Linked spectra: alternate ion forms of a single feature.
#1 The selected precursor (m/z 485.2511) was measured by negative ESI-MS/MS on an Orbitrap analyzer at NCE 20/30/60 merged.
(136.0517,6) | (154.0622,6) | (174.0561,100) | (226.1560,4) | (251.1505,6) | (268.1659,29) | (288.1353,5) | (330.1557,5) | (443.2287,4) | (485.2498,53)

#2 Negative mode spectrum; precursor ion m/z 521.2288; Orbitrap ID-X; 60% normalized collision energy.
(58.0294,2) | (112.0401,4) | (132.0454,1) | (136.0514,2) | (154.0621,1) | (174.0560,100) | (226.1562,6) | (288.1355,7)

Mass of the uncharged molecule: 486.2584 from 485.2511 as [M-H]-; 486.2594 from 521.2288 as [M+Cl]-.
{"formula": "C24H34N6O5", "fragments": "from the [M+Cl]- precursor, 288.1355 C15H18N3O3-; 226.1562 C11H20N3O2-; 174.0560 C10H8NO2-; 112.0401 C5H6NO2-", "smiles": "C(C)(C)CC(NC(C)=O)C(=O)NC(CCCN=C(N)N)C(=O)Nc1ccc2c(C)cc(=O)oc2c1", "name": "Ac-Leu-Arg-AMC"}
